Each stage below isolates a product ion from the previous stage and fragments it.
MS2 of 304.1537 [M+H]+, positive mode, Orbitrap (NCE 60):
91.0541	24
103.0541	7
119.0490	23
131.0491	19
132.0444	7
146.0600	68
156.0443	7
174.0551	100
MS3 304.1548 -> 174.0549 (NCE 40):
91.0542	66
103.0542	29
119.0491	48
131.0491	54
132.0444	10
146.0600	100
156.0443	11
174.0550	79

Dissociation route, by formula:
C17H22NO4+ -(C7H14O2)-> C10H8NO2+
Formula: C17H21NO4
Smiles: COCc1c(C(=O)NC2(C)CCOCC2)oc2ccccc12
Name: 3-(methoxymethyl)-N-(4-methyloxan-4-yl)-1-benzofuran-2-carboxamide
